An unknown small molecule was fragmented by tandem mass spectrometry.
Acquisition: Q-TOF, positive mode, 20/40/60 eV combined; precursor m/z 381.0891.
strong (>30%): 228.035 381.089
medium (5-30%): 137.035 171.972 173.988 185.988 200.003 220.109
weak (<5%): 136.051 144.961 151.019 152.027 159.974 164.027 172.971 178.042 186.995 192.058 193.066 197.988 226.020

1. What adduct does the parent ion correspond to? [M+H]+
2. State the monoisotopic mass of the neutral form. 380.0807
3. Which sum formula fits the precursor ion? C17H19Cl2N4O2+
4. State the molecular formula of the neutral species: C17H18Cl2N4O2
5. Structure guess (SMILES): O=C(NC1CCCN(c2ccc(Cl)cc2Cl)C1)c1cc2n(n1)CCO2
